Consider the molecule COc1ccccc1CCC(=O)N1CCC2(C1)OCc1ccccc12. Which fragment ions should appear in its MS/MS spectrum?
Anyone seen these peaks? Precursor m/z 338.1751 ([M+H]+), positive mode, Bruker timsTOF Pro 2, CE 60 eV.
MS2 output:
over 30%: 91.055	129.071
5 to 30%: 105.071	121.066	128.063	131.086	143.074	158.097
